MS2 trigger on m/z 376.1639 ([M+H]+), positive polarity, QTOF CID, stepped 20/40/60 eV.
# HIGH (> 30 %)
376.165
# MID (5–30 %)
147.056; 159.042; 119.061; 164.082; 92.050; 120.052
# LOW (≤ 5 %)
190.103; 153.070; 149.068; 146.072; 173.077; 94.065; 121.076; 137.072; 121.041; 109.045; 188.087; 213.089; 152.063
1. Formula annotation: C20H20F3N3O
2. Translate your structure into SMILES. O=C(NC1CCCC1c1ccccc1C(F)(F)F)c1cncnc1C1CC1
